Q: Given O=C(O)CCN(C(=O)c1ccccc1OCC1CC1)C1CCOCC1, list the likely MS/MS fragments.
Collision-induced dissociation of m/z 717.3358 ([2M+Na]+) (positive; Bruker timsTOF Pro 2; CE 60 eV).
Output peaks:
161.021|23; 173.021|21; 178.085|111; 196.095|49; 215.069|384; 250.142|30; 316.116|23; 370.164|999
Collision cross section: 255.6
